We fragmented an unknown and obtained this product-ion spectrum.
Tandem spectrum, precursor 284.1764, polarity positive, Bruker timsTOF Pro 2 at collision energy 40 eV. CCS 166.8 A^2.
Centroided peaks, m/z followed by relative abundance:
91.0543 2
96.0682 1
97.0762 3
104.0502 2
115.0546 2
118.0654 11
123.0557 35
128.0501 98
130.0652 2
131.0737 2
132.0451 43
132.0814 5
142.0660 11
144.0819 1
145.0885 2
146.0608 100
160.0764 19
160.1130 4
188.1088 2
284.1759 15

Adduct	[M+H]+
Formula	C17H21N3O
Smiles	Cc1cc(C(=O)N2CCCC(C)c3ccccc32)n(C)n1
